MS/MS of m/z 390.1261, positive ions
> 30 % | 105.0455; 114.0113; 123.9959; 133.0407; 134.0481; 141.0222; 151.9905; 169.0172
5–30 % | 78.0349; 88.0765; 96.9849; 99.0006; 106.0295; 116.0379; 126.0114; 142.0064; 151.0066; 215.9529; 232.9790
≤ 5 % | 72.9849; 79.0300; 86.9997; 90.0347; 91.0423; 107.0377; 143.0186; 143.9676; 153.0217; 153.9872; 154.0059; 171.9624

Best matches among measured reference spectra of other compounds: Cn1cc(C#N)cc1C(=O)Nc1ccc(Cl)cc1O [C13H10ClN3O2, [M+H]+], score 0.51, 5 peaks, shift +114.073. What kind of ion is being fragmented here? [M+H]+. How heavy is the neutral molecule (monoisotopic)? 389.1176. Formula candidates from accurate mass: C13H19N5O9 (+1.4 ppm), C16H24ClN3O4S (+3.1 ppm), C8H20ClF4N7O4 (-3.4 ppm), C17H14F3N7O (-6.1 ppm), C15H13F2N9O2 (+7.2 ppm); 130 CHNOPSFCl formulas within 10 ppm. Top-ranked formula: C16H24ClN3O4S. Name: 2-chloro-4-{[(3-methoxyazetidin-1-yl)sulfonyl]amino}-N-(2-methylbutan-2-yl)benzamide. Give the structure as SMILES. CCC(C)(C)NC(=O)c1ccc(NS(=O)(=O)N2CC(OC)C2)cc1Cl. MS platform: Bruker timsTOF Pro 2. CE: 60 eV. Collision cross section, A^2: 196.7.
